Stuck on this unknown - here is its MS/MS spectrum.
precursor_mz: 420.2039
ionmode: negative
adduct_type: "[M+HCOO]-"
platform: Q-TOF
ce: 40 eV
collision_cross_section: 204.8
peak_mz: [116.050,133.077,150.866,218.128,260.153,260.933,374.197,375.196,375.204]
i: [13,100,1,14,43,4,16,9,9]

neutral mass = 375.2059
precursor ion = C23H26N5O3-
fragments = 375.204 C22H25N5O-; 374.197 C22H24N5O-; 218.128 C12H16N3O-; 133.077 C8H9N2-; 116.050 C8H6N-
neutral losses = CH2O2 (formic acid from the adduct) to 374.197
formula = C22H25N5O
rdbe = 13
groups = urea, benzene ring, indole, pyrimidine
smiles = O=C(NCCc1cnc(C2CC2)nc1)N1CCCn2c(cc3ccccc32)C1
name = N-[2-(2-cyclopropylpyrimidin-5-yl)ethyl]-1H,2H,3H,4H,5H-[1,4]diazepino[1,2-a]indole-2-carboxamide
